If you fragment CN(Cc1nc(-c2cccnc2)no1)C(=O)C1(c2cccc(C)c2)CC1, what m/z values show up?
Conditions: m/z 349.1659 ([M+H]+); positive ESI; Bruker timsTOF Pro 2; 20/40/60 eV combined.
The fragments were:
```text
(349.1665,100%)
(105.0451,76%)
(131.0861,74%)
(91.0544,26%)
(116.0623,13%)
(129.0704,8%)
(115.0546,7%)
(78.0339,4%)
(159.0805,4%)
(121.0399,3%)
(148.0511,2%)
(161.0589,2%)
```
CCS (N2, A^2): 187.4
